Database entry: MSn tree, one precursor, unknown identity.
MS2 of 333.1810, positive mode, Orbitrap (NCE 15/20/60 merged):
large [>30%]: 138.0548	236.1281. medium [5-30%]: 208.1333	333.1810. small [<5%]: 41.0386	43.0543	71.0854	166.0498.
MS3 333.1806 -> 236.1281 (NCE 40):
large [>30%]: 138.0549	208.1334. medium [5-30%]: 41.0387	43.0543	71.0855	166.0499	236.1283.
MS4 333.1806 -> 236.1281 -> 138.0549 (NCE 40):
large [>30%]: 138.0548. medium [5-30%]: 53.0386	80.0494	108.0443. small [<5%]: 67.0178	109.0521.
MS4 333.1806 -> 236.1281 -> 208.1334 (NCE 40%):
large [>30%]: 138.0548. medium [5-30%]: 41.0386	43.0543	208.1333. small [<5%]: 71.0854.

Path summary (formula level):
C18H25N2O4+ -(C5H7NO)-> C13H18NO3+ -(C6H10O)-> C7H8NO2+
C18H25N2O4+ -(C5H7NO)-> C13H18NO3+ -(CO)-> C12H18NO2+
Question: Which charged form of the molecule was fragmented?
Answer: [M+H]+
Question: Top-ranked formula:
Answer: C18H24N2O4
Question: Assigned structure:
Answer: Cc1c(OCC(=O)NCc2ccco2)c(=O)ccn1CCC(C)C
